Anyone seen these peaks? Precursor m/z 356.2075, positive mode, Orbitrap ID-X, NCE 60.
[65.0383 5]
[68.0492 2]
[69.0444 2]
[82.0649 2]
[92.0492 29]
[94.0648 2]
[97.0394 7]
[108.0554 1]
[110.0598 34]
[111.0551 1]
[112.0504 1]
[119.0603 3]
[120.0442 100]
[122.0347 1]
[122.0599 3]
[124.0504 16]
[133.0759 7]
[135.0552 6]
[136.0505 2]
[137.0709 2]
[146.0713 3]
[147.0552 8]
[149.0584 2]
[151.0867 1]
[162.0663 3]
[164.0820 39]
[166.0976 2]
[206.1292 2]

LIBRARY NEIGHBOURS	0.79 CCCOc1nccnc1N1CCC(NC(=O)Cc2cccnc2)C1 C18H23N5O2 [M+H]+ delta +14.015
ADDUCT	[M+H]+
CANDIDATE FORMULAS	C19H33NOS2 (-0.4 ppm), C19H25N5O2 (-1.7 ppm), C11H27ClFN9O (-2.5 ppm), C14H28F3N5S (-4.3 ppm), C12H30N5O5P (+5.0 ppm); 18 CHNOPSFCl formulas within 5 ppm
FORMULA	C19H25N5O2
SMILES	CCCOc1nccnc1N1CCC(N(C)C(=O)c2ccc(C)nc2)C1
NAME	N,6-DIMETHYL-N-[1-(3-PROPOXYPYRAZIN-2-YL)PYRROLIDIN-3-YL]PYRIDINE-3-CARBOXAMIDE
